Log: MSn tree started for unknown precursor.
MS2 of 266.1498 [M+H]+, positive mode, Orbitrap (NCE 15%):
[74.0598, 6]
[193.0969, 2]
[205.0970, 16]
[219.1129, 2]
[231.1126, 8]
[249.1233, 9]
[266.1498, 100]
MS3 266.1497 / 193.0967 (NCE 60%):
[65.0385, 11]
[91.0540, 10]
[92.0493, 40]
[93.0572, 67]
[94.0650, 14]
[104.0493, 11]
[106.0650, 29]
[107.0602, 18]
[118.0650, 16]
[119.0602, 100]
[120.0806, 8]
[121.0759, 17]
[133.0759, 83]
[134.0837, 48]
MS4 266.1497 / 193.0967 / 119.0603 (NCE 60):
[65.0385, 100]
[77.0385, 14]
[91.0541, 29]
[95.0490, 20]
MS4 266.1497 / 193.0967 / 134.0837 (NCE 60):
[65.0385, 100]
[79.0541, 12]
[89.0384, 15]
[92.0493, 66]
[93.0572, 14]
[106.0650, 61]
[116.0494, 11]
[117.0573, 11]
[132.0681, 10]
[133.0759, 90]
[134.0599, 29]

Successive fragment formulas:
C13H20N3O3+, minus C3H7NO gives C10H13N2O2+, minus C3H6O2 gives C7H7N2+
C13H20N3O3+, minus C3H7NO gives C10H13N2O2+, minus C2H3O2 gives C8H10N2+
{"formula": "C13H19N3O3", "smiles": "NCC(O)CNc1ccc(N2CCOCC2=O)cc1"}
